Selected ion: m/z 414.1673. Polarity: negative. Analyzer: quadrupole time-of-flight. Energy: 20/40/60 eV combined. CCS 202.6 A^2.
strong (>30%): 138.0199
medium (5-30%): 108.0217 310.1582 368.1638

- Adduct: [M+HCOO]-
- So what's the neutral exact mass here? 369.1689
- Possible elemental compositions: C20H29ClFNS (-0.6 ppm), C20H23N3O4 (+0.7 ppm), C15H26F3N3O2S (-1.9 ppm), C15H24ClN7O2 (+3.0 ppm), C21H24FN3S (+4.3 ppm); 66 CHNOPSFCl formulas within 10 ppm
- Which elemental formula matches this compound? C20H23N3O4
- Key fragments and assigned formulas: 368.1638 C20H22N3O4-; 310.1582 C18H20N3O2-; 138.0199 C6H4NO3-
- Identify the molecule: N-(1-benzylpiperidin-3-yl)-2-(4-nitrophenoxy)acetamide
- Deduced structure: O=C(COc1ccc([N+](=O)[O-])cc1)NC1CCCN(Cc2ccccc2)C1
